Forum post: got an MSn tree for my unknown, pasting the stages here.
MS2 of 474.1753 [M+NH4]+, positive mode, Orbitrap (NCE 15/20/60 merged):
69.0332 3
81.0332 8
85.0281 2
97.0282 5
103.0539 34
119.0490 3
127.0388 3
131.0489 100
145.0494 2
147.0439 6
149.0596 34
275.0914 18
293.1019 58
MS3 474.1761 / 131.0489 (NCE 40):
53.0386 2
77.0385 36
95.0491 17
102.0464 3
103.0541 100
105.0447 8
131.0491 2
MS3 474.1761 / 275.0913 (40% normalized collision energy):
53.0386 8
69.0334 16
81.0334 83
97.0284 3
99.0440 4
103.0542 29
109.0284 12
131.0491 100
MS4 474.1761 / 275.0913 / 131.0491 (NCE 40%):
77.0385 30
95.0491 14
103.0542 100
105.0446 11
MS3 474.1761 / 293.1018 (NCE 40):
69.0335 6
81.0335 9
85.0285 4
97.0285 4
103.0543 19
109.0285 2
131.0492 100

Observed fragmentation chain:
C24H28NO9+, minus C15H21NO8 gives C9H7O+
C24H28NO9+, minus C9H13NO4 gives C15H15O5+, minus C6H8O4 gives C9H7O+
C24H28NO9+, minus C9H11NO3 gives C15H17O6+
Formula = C24H24O9
Smiles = O=C(C=Cc1ccc(O)cc1)OCC1OC(OC(=O)C=Cc2ccccc2)C(O)C(O)C1O
